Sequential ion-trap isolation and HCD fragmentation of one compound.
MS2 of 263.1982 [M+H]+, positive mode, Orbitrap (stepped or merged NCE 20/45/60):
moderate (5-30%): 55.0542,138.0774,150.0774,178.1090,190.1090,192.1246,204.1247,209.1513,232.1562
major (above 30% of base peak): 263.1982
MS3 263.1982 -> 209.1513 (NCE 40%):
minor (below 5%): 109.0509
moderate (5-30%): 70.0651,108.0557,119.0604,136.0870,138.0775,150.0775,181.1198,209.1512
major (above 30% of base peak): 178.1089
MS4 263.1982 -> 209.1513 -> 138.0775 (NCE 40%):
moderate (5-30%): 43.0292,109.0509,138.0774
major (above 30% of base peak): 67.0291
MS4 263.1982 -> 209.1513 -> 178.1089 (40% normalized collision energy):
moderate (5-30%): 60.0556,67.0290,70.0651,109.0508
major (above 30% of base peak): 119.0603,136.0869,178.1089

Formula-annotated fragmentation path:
C13H23N6+ -(C4H6)-> C9H17N6+ -(C4H9N)-> C5H8N5+
C13H23N6+ -(C4H6)-> C9H17N6+ -(CH5N)-> C8H12N5+
formula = C13H22N6
name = Adriforant
smiles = C1CC(NC)CN1c1cc(NCC2CC2)nc(N)n1
